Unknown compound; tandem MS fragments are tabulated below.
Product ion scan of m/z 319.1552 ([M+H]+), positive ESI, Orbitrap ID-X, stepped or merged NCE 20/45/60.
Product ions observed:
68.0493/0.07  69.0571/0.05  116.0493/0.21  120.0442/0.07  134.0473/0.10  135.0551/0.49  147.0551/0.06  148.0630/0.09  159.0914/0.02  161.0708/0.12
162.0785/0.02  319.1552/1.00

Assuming [M+H]+, subtracting the adduct gives 319.1552 - 1.0073 = 318.1479 Da for the neutral.
There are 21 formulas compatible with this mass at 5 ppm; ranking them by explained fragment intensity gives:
C19H18N4O -0.4 ppm, 100%
C9H16F2N10O +0.8 ppm, 100%
C16H19FN4O2 -4.0 ppm, 100%
C11H22N6O3S +1.6 ppm, 68%
C14H18F4N4 +3.7 ppm, 27%
Rather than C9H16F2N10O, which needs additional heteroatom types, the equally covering C19H18N4O is selected (-0.4 ppm, RDBE 13).
Key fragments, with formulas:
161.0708 C9H9N2O+, loss of C10H10N2
148.0630 C8H8N2O+, loss of C11H11N2
135.0551 C7H7N2O+, loss of C12H12N2
134.0473 C7H6N2O+, loss of C12H13N2
120.0442 C7H6NO+, loss of C12H13N3
116.0493 C8H6N+, loss of C11H13N3O
68.0493 C4H6N+, loss of C15H13N3O
Top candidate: 3-{[4-(1,3-benzoxazol-2-yl)piperazin-1-yl]methyl}benzonitrile, C19H18N4O, SMILES N#Cc1cccc(CN2CCN(c3nc4ccccc4o3)CC2)c1
